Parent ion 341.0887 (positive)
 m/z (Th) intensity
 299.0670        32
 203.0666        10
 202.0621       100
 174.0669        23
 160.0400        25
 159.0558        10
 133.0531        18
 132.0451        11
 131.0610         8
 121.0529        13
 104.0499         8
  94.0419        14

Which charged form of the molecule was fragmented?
[M+H]+
Formula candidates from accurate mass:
C16H12N4O5 (+1.9 ppm), C10H21N4O3PS2 (+6.3 ppm), C13H18F2O6S (+6.5 ppm), C8H15Cl2FN10 (-8.2 ppm), C8H19ClF2N4O4S (+9.0 ppm); 101 CHNOPSFCl formulas within 10 ppm
Give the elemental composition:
C16H12N4O5
Proposed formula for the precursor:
C16H13N4O5+
Identify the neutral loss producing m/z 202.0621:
C6H5NO3
Identify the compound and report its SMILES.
O=C(COc1cccc([N+](=O)[O-])c1)Nc1cccc(-c2nnco2)c1
Instrument:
Bruker timsTOF Pro 2
Energy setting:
40 eV
Collision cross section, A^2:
170.3
